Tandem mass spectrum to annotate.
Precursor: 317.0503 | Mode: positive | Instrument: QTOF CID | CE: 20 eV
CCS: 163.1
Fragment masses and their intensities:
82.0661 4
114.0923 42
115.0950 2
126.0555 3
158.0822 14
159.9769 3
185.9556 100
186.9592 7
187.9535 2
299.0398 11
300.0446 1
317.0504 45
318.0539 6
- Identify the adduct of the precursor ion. [M+H]+
- Anyone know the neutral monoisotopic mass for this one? 316.0423
- Give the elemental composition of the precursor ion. C12H18BrN2O3+
- For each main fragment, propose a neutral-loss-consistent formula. 299.0398 C12H16BrN2O2+; 185.9556 C6H5BrNO+; 159.9769 C5H7BrN+; 158.0822 C7H12NO3+; 114.0923 C6H12NO+; 82.0661 C5H8N+
- The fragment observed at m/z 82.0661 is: C5H8N+
- Identify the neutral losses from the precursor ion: H2O (water) to 299.0398
- What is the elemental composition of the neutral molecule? C12H17BrN2O3
- Total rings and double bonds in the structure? 5
- Substructures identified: amide; alcohol; methoxy; pyrrolidine; aryl bromide
- Annotation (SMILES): COC1CC(CO)N(C(=O)c2cc(Br)cn2C)C1
